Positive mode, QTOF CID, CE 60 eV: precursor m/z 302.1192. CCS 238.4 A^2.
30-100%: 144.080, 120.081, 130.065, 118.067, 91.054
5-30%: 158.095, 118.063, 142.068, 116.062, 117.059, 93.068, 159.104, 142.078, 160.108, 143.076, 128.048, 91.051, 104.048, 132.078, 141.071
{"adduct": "[M+Na]+", "formula": "C15H21NO2S", "smiles": "CS(=O)(=O)Cc1ccccc1NCC1CC2CC2C1", "name": "N-({bicyclo[3.1.0]hexan-3-yl}methyl)-2-(methanesulfonylmethyl)aniline"}
